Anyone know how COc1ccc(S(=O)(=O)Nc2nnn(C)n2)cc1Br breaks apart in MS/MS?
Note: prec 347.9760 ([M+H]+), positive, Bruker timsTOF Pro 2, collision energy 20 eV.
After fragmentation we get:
162.008 58
185.967 124
232.927 731
248.922 104
347.976 999
